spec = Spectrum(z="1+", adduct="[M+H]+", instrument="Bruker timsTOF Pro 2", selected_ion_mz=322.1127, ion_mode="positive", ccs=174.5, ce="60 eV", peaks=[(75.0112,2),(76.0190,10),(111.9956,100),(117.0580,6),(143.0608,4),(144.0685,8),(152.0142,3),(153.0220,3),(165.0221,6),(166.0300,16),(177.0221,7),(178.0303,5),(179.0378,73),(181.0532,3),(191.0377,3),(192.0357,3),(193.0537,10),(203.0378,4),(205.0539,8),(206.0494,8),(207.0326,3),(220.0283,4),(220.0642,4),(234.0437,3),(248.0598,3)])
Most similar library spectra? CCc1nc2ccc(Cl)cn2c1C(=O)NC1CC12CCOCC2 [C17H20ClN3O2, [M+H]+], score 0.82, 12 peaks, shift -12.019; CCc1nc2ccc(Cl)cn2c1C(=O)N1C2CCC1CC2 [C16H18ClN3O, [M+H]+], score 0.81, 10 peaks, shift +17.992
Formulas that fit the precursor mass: C8H15F4N5O4 (-1.8 ppm), C13H20FNO5S (+2.5 ppm), C16H17ClFN3O (+3.1 ppm); 50 CHNOPSFCl formulas within 10 ppm
Suggest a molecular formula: C16H17ClFN3O
Identify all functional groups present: amide; pyridine; piperidine; pyrrolidine; imidazole; aryl chloride
Report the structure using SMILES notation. CCc1nc2ccc(Cl)cn2c1C(=O)N1CC2C(CF)C2C1
